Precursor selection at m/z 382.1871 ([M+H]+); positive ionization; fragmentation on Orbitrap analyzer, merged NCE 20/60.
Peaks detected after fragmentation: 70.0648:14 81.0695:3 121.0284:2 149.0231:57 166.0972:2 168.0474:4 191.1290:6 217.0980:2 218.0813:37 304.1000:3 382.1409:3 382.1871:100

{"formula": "C20H23N5O3", "smiles": "CCC1CN2C=NC(N3CCN(C(=O)c4ccc5c(c4)OCO5)CC3)=CC2=N1"}
